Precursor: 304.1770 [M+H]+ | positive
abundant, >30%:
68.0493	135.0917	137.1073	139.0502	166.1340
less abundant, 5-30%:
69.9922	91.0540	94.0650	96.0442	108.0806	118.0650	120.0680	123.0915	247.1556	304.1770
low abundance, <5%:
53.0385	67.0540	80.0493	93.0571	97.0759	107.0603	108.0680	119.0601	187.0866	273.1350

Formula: C15H21N5O2
Fragments: 166.1340 C9H16N3+; 137.1073 C8H13N2+; 135.0917 C8H11N2+
Smiles: Cc1nc(NC(=O)N(C)Cc2cnc(C(C)C)nc2)oc1C
Instrument: Orbitrap ID-X, MSn scans merged into one pseudo-MS2
Collision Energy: NCE 20/30/40/60 merged
